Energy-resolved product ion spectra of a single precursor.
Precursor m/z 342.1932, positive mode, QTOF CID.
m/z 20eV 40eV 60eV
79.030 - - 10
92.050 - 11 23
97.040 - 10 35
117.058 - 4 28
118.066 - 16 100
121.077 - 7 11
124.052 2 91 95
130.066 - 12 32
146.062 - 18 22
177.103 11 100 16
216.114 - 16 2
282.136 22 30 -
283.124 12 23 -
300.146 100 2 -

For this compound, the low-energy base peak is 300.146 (C15H18N5O2+) and the high-energy base peak is 118.066 (C8H8N+).
{"adduct": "[M+H]+", "formula": "C18H23N5O2", "smiles": "CC(C)Oc1nccnc1NCC1CC(=O)N(C)C1c1cccnc1"}
